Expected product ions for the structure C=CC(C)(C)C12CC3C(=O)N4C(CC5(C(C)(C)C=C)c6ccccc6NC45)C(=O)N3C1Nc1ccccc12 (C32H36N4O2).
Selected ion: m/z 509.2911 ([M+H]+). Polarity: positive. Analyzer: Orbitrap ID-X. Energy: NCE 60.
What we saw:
abundant, over 30%:
130.0648 [C9H8N+] 198.1276 [C14H16N+]
less abundant, 5 to 30%:
183.1043 [C13H13N+] 271.1229 144.0806 [C10H10N+] 69.0696 [C5H9+] 156.0806 [C11H10N+] 196.1121 [C14H14N+] 169.0888 [C12H11N+] 168.0809 [C12H10N+]
low abundance, up to 5%:
142.0649 [C10H8N+] 132.0805 [C9H10N+] 155.0726 [C11H9N+] 182.0964 [C13H12N+] 169.0756 [C11H9N2+] 256.1001 154.0649 143.0730 [C10H9N+] 170.0966 [C12H12N+] 254.0929 [C14H12N3O2+]
